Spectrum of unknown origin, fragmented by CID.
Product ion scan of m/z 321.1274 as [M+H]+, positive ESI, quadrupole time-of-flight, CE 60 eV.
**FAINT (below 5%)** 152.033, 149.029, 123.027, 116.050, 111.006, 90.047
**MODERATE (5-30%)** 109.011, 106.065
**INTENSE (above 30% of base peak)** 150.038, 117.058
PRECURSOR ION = C16H21N2O3S+
FORMULA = C16H20N2O3S
GROUPS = amide, lactam, thioether, benzene ring
SMILES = O1CCCC1C(C)NC(=O)CN1C(=O)CSc2ccccc21
